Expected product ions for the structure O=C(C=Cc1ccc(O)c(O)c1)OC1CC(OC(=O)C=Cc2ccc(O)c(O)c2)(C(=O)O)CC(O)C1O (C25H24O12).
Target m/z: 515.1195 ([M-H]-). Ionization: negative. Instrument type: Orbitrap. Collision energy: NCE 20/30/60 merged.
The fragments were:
353.0862 999 C16H17O9-
191.0557 791 C7H11O6-
135.0448 740 C8H7O2-
179.0346 657 C9H7O4-
515.1183 238 C25H23O12-
335.0756 195 C16H15O8-
161.0242 79 C9H5O3-
173.0453 45 C7H9O5-
85.0292 40 C4H5O2-
93.0342 37 C6H5O-
111.0449 27 C6H7O2-
